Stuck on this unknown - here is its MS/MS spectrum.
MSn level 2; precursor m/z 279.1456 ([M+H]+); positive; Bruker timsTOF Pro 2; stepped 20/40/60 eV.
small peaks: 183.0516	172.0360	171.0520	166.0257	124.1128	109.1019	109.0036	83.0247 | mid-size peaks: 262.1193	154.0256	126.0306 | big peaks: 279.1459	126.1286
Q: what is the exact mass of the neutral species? 278.1379. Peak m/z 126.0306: C4H4N3O2+. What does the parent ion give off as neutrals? H3N (ammonia) to 262.1193. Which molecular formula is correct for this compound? C13H18N4O3. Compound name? 5-amino-6-(octahydro-1H-isoindole-2-carbonyl)-1,2,3,4-tetrahydropyrimidine-2,4-dione. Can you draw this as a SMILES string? Nc1c(C(=O)N2CC3CCCCC3C2)[nH]c(=O)[nH]c1=O.
